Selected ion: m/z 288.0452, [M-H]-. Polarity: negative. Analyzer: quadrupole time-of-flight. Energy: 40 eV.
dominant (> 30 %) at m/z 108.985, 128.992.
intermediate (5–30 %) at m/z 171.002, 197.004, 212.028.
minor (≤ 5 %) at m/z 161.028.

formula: C12H13ClFNO4
fragments: 212.028 C10H8ClFNO-, 128.992 C6H3ClF-, 108.985 C6H2Cl-
smiles: c1cc(C(=O)NC(C)(COC)C(=O)O)cc(F)c1Cl
